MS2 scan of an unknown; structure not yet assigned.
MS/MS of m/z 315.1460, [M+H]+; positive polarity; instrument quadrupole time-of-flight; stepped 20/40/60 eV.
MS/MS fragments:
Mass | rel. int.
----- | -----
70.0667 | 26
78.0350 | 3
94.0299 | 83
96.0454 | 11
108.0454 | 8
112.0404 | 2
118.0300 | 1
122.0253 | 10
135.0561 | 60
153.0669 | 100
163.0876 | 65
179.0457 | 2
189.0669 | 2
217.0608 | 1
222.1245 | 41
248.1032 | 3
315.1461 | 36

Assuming [M+H]+, subtracting the adduct gives 315.1460 - 1.0073 = 314.1387 Da for the neutral.
Of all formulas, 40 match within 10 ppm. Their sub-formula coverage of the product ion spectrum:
C9H18N10OS +0.5 ppm, 99%
C16H18N4O3 +2.7 ppm, 100%
C11H19ClN8O +5.4 ppm, 100%
C10H19N8O2P +5.9 ppm, 100%
C9H15FN10O2 +7.6 ppm, 100%
Result: C16H18N4O3 (+2.7 ppm, RDBE 10). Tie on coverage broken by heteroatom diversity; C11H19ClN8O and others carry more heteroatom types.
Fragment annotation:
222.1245 C11H16N3O2+, loss of C5H3NO
163.0876 C9H11N2O+, loss of C7H8N2O2
153.0669 C7H9N2O2+, loss of C9H10N2O
135.0561 C7H7N2O+, loss of C9H12N2O2
122.0253 C6H4NO2+, loss of C10H15N3O
108.0454 C6H6NO+, loss of C10H13N3O2
96.0454 C5H6NO+, loss of C11H13N3O2
94.0299 C5H4NO+, loss of C11H15N3O2
70.0667 C4H8N+, loss of C12H11N3O3; pyrrolinium (proline/pyrrolidine immonium)
The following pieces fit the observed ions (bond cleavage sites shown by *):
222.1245 *N1CCC(Oc2ccnc(C(=O)NC)c2)C1
163.0876 *C1CCN(C(=O)c2ccc[nH]2)C1
153.0669 *Oc1ccnc(C(=O)NC)c1
135.0561 *c1ccnc(C(=O)NC)c1
So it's CNC(=O)c1cc(OC2CCN(C(=O)c3ccc[nH]3)C2)ccn1, which fits C16H18N4O3.
